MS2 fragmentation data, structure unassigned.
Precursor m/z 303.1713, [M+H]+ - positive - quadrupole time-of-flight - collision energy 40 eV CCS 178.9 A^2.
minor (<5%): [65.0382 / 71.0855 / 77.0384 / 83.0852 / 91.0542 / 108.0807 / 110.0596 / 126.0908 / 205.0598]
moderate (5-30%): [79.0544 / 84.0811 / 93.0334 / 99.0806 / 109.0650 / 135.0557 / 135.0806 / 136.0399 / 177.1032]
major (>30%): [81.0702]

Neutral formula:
C17H22N2O3
Write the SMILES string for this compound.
c1(OCCC)cccc(-c2noc(C3CCC(C)(C)O3)n2)c1
